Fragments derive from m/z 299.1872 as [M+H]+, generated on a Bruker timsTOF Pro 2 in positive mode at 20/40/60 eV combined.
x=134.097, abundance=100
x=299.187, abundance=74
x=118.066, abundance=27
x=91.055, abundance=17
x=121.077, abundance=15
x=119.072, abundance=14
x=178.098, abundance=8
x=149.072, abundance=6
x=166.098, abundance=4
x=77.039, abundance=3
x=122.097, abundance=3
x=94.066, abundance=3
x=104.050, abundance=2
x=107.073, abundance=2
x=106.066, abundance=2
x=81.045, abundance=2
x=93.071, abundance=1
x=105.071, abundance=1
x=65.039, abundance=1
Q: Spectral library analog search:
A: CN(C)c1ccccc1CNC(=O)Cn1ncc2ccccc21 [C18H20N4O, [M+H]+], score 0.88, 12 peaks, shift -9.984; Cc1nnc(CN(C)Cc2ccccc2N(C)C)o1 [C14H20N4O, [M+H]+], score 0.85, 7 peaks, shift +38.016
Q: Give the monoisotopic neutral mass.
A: 298.1794
Q: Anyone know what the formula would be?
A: C17H22N4O
Q: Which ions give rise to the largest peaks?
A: 134.097 C9H12N+, 118.066 C8H8N+, 91.055 C7H7+
Q: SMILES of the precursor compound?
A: CN(C)c1ccccc1CNC(=O)C1CCn2cncc2C1
